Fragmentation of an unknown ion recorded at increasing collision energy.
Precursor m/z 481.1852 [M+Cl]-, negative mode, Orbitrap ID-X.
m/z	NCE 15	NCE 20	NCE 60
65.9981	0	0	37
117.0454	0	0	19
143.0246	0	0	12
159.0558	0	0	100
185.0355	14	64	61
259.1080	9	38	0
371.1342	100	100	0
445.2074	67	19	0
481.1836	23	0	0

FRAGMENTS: 445.2074 C22H29N4O6-, 259.1080 C14H15N2O3-, 185.0355 C10H5N2O2-, 159.0558 C9H7N2O-, 117.0454 C7H5N2-, 65.9981 C3NO-
FORMULA: C22H30N4O6
SMILES: CC(C)(C)OC(=O)Nc1ccc(-c2cc(C(=O)NCCCCCCC(=O)NO)no2)cc1
